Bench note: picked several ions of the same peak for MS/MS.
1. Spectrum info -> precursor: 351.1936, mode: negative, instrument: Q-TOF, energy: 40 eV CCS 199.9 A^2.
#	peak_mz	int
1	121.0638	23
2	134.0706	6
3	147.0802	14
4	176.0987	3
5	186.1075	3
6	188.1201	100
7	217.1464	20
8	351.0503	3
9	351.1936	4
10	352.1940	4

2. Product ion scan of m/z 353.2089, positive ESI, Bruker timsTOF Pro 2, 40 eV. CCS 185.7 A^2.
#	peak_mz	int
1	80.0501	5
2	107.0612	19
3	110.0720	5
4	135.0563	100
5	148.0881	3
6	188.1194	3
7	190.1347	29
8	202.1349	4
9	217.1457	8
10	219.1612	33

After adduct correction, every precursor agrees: 352.2009 from 351.1936 as [M-H]-; 352.2016 from 353.2089 as [M+H]+.
formula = C19H24N6O
fragments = from the [M+H]+ precursor, 219.1612 C12H19N4+; 217.1457 C12H17N4+; 190.1347 C11H16N3+; 135.0563 C7H7N2O+; 107.0612 C6H7N2+
smiles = CCc1ncncc1C(=O)N1CC(c2nc(C3CC3)n[nH]2)C(C2CC2)C1
name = 5-[(3R,4R)-3-cyclopropyl-4-(3-cyclopropyl-1H-1,2,4-triazol-5-yl)pyrrolidine-1-carbonyl]-4-ethylpyrimidine
